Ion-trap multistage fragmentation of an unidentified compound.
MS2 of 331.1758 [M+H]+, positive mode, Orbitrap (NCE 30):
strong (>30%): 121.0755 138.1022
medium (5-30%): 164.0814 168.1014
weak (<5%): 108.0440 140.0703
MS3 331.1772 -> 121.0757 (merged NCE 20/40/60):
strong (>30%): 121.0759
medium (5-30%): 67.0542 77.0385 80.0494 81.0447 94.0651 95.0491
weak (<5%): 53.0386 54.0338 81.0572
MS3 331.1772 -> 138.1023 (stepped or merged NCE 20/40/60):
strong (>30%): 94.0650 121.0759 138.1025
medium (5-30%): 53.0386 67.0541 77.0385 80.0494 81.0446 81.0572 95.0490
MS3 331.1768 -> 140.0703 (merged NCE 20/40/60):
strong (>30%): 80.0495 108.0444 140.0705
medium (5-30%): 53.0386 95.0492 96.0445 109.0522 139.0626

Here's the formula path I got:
C17H23N4O3+ -(C10H14N2O3)-> C7H9N2+
C17H23N4O3+ -(C10H11NO3)-> C7H12N3+
C17H23N4O3+ -(C10H13N3O)-> C7H10NO2+
1. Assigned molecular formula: C17H22N4O3
2. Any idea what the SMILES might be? CCOc1ccc(NC(=O)NC2CCc3[nH]ncc3C2)cc1OC
